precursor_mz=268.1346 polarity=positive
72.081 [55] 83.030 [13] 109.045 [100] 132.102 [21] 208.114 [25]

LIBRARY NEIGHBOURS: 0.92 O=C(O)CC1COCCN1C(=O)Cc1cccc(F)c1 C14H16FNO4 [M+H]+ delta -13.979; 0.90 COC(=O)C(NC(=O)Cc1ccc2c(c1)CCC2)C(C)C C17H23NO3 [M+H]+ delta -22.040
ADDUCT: [M+H]+
CANDIDATE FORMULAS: C14H18FNO3 (+0.9 ppm), C9H19ClFN5O (+4.1 ppm), C12H15F2N5 (-8.3 ppm); 16 CHNOPSFCl formulas within 10 ppm
FORMULA: C14H18FNO3
DIAGNOSTIC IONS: 109.045 = fluorobenzyl; 72.081 = valine immonium
SMILES: CC(C)C(NC(=O)Cc1ccc(F)cc1)C(=O)OC
INSTRUMENT: Bruker timsTOF Pro 2
COLLISION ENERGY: stepped 20/40/60 eV
CCS: 156.8
